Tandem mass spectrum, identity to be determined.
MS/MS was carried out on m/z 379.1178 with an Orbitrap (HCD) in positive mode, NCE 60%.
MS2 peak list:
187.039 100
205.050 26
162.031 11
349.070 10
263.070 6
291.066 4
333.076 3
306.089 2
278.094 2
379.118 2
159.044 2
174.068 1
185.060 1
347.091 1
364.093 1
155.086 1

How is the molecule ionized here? [M+H]+. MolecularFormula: C22H18O6. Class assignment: Isoflavonoids. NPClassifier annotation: Shikimates and Phenylpropanoids > Isoflavonoids > Isoflavones. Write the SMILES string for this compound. COc1cc2c(cc1-c1coc3c4c(ccc3c1=O)OC(C)(C)C=C4)OCO2. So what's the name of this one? Jamaicin.
